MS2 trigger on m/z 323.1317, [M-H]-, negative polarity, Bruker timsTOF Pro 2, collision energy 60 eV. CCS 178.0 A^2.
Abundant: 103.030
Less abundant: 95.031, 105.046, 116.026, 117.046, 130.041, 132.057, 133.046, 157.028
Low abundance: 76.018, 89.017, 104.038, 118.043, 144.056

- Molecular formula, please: C18H17FN4O
- Resolved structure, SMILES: CN(CC(=O)NC1CCc2cc(F)ccc21)c1ccc(C#N)cn1
- Compound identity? 2-[(5-cyanopyridin-2-yl)(methyl)amino]-N-(5-fluoro-2,3-dihydro-1H-inden-1-yl)acetamide
